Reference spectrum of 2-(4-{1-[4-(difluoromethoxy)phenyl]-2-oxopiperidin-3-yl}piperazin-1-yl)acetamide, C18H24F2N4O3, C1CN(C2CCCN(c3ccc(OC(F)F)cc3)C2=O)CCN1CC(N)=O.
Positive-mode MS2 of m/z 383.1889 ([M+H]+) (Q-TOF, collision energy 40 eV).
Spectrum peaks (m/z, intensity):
```text
97.0767 ... 45 [C5H9N2+]
98.0843 ... 143 [C5H10N2+]
138.1159 ... 45 [C8H14N2+]
196.1452 ... 104
212.0893 ... 999 [C11H12F2NO+]
253.1158 ... 72 [C13H15F2N2O+]
281.1108 ... 192 [C14H15F2N2O2+]
338.1687 ... 104 [C17H22F2N3O2+]
```
Ion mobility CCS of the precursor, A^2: 192.3
